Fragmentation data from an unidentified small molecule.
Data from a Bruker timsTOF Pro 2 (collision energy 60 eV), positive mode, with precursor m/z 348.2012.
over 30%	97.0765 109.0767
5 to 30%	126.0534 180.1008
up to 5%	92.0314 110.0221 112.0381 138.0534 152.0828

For [M+H]+ the neutral molecule weighs 348.2012 - 1.0073 = 347.1939.
Taking C15H24F3N5O from the 25 candidates at 10 ppm (+1.8 ppm error, RDBE 5).
The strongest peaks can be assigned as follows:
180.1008 C8H13F3N+, loss of C7H12N4O
126.0534 C4H7F3N+, loss of C11H18N4O
112.0381 C3H5F3N+, loss of C12H20N4O
97.0765 C5H9N2+, loss of C10H16F3N3O
Taken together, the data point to 3-[(1,5-dimethyl-1H-pyrazol-4-yl)methyl]-1-{[1-(2,2,2-trifluoroethyl)piperidin-4-yl]methyl}urea (C15H24F3N5O; Cc1c(CNC(=O)NCC2CCN(CC(F)(F)F)CC2)cnn1C).
